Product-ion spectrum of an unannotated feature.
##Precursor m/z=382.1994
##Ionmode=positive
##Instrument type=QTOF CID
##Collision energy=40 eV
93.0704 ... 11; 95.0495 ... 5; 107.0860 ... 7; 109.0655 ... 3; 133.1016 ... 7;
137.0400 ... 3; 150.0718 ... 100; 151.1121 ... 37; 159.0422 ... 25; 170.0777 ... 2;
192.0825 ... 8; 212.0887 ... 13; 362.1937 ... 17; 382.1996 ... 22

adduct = [M+H]+
precursor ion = C21H27F3NO2+
neutral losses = FH (hydrogen fluoride) to 362.1937
formula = C21H26F3NO2
rdbe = 8
groups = amide, alcohol, benzene ring, trifluoromethyl
smiles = CN(Cc1ccccc1C(F)(F)F)C(=O)CC12CC3CC(CC(O)(C3)C1)C2
